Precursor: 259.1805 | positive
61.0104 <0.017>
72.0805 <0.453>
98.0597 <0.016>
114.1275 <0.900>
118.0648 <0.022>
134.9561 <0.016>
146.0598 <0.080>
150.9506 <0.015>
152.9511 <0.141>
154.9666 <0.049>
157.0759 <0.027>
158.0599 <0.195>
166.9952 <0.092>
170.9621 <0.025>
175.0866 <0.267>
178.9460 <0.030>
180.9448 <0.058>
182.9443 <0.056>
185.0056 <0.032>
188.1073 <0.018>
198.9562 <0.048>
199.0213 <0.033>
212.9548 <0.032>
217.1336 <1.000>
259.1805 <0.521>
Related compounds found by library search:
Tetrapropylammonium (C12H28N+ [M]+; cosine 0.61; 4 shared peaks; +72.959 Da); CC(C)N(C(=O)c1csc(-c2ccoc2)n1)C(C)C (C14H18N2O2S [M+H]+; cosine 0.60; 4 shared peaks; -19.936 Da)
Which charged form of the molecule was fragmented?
[M+H-H2O]+
Assigned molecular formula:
C16H24N2O2
Putative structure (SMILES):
COc1ccc(C2C(CNC(C)=O)CCCN2C)cc1
Instrument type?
Orbitrap ID-X
Which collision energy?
NCE 20%
